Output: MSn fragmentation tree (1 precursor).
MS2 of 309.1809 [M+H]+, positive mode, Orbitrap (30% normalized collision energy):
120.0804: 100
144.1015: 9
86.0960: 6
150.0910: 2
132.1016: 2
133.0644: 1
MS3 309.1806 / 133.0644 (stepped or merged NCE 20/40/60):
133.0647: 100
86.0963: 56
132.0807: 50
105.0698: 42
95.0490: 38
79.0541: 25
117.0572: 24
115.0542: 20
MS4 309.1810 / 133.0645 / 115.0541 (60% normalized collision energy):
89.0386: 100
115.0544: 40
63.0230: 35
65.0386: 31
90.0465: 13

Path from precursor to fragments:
C16H25N2O4+, minus C7H16N2O3 gives C9H9O+, minus H2O gives C9H7+
Empirical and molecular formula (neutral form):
C16H24N2O4
Best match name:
Bestatin
Write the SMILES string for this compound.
CC(C)CC(NC(=O)C(O)C(N)Cc1ccccc1)C(=O)O
